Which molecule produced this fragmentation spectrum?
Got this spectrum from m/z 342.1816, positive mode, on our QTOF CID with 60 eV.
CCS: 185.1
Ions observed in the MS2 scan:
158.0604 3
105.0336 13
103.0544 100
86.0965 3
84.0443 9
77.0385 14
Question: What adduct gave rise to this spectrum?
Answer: [M+H]+
Question: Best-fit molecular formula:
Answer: C19H23N3O3
Question: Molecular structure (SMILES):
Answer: CC(C)CN1CC(C(=O)NCc2ncc(-c3ccccc3)o2)CC1=O
